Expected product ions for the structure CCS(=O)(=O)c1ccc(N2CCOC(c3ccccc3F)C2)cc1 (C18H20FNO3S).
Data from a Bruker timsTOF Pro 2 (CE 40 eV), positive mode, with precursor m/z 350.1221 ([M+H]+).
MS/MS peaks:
strong (>30%): 226.1032 [C15H13FN+] 213.0955 212.0876 [C14H11FN+]
medium (5-30%): 305.0886 [C16H16FNO2S+] 257.1220 260.0551 [C14H11FNOS+] 239.1115 109.0455 [C7H6F+]
Collision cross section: 188.4
